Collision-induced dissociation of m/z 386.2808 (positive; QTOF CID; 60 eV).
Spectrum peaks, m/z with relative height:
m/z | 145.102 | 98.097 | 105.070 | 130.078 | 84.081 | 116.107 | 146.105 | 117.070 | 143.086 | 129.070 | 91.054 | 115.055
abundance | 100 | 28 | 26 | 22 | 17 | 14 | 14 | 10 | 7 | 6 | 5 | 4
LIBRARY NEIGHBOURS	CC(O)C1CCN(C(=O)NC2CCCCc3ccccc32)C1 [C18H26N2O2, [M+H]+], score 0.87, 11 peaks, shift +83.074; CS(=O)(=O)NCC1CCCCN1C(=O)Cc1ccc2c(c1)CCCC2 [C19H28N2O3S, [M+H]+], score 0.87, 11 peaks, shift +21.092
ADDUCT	[M+H]+
FORMULA	C23H35N3O2
FRAGMENTS	145.102 C11H13+, 105.070 C8H9+, 98.097 C6H12N+
DIAGNOSTIC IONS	91.054 = benzyl/tropylium, 84.081 = tetrahydropyridinium (piperidine type)
NAME	N-(7-methyl-1,2,3,4-tetrahydronaphthalen-1-yl)-4-[2-(pyrrolidin-1-yl)ethoxy]piperidine-1-carboxamide
SMILES	Cc1ccc2c(c1)C(NC(=O)N1CCC(OCCN3CCCC3)CC1)CCC2
